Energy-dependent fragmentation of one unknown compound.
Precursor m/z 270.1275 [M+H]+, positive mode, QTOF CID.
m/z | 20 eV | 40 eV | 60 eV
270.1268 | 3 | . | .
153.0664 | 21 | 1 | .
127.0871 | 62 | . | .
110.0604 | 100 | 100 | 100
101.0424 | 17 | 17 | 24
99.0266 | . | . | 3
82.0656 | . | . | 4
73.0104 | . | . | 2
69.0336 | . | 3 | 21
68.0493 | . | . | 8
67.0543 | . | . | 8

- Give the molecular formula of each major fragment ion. 153.0664 C7H9N2O2+, 127.0871 C6H11N2O+, 110.0604 C6H8NO+, 101.0424 C5H9S+, 69.0336 C4H5O+
- What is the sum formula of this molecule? C12H19N3O2S
- Inferred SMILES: Cc1nc(CNC(=O)NCC2CCCS2)oc1C
- Library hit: 3-[(4,5-dimethyl-1,3-oxazol-2-yl)methyl]-1-[(thiolan-2-yl)methyl]urea
